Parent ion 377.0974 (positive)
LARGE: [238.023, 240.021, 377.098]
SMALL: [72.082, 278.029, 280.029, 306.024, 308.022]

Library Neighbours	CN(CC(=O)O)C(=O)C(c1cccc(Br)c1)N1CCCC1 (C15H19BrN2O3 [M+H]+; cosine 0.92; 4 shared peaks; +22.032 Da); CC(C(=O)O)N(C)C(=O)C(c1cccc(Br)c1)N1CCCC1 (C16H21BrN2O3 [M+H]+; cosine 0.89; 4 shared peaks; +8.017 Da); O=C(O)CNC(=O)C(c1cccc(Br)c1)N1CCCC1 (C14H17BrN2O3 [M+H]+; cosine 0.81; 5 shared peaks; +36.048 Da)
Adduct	[M+H]+
Neutral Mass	376.0899
Formula	C17H21BrN4O
Smiles	Cc1cc(NC(=O)C(c2cccc(Br)c2)N2CCCC2)n(C)n1
Instrument	Bruker timsTOF Pro 2
Collision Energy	20 eV
Ccs	179.1
